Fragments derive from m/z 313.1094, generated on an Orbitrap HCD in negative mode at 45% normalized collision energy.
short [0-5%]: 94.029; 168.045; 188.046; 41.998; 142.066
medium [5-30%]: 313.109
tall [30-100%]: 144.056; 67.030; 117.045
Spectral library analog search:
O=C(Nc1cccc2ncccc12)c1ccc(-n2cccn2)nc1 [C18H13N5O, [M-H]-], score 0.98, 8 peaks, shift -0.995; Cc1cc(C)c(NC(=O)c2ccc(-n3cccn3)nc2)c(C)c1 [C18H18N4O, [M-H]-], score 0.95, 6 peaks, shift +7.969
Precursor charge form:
[M-H]-
What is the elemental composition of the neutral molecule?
C19H14N4O
Can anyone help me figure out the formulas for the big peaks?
168.045 C11H6NO-; 144.056 C8H6N3-; 67.030 C3H3N2-; 41.998 CNO-
Fingerprint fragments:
41.998 = cyanate
Elucidated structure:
c1cc(-n2cccn2)ncc1C(=O)Nc1ccc2ccccc2c1
